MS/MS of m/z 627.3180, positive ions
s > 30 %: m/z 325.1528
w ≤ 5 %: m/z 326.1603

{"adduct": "[2M+Na]+", "formula": "C17H22N2O3", "instrument": "Bruker timsTOF Pro 2", "collision_energy": "stepped 20/40/60 eV", "ccs": "239.4"}
